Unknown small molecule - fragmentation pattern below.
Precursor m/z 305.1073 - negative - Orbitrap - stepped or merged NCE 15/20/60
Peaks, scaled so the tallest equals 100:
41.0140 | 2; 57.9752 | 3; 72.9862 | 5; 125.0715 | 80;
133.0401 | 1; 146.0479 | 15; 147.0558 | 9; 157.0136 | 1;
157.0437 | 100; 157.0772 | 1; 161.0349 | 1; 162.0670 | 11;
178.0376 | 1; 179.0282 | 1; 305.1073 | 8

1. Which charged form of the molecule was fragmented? [M-H]-
2. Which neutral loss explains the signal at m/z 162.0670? C6H9NOS
3. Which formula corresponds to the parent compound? C14H18N4O2S
4. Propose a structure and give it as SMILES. Cc1cc(C)n(NC(=S)NC(=O)CC(C)C)c(=O)c1C#N
